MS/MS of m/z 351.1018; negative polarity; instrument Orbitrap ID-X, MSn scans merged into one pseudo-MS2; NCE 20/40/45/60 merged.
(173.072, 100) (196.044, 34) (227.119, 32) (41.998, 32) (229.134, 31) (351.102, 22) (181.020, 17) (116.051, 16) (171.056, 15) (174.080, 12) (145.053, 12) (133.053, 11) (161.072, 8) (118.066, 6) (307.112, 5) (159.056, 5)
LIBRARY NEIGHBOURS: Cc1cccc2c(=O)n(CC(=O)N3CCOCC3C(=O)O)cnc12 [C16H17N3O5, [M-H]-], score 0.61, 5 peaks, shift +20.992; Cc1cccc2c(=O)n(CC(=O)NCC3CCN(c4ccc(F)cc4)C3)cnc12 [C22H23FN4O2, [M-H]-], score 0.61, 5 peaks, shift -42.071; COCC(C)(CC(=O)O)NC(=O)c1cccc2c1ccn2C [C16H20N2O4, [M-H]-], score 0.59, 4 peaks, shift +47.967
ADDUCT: [M-H]-
CANDIDATE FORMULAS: C16H20N2O5S (-0.6 ppm), C14H14F2N6O3 (-1.3 ppm), C8H22ClFN6O4S (-1.4 ppm), C9H17F5N6OS (-4.0 ppm), C17H16N6OS (-4.4 ppm); 53 CHNOPSFCl formulas within 5 ppm
FORMULA: C16H20N2O5S
FRAGMENTS: 229.134 C14H17N2O-; 227.119 C14H15N2O-; 196.044 C9H10NO2S-; 181.020 C8H7NO2S-; 173.072 C10H9N2O-; 171.056 C10H7N2O-; 116.051 C8H6N-; 41.998 CNO-
GROUPS: carboxylic acid, amide, aniline nitrogen, sulfonamide, benzene ring, piperidine
SMILES: CS(=O)(=O)N1CCc2cc(C(=O)N3CCCC(C(=O)O)C3)ccc21
